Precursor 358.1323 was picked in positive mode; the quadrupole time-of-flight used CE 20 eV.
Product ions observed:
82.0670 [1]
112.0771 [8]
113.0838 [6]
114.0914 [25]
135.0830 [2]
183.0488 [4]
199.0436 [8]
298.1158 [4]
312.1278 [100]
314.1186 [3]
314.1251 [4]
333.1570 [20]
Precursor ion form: [M+H]+. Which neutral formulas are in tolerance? C16H23NO6S (+1.2 ppm), C15H18F3N5S (+4.3 ppm), C25H15N3 (-4.4 ppm), C14H22F3NO4S (+8.0 ppm); 73 CHNOPSFCl formulas within 10 ppm. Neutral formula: C16H23NO6S. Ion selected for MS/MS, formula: C16H24NO6S+. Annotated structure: COCCc1ccc(S(=O)(=O)N2CCCC2(COC)C(=O)O)cc1.
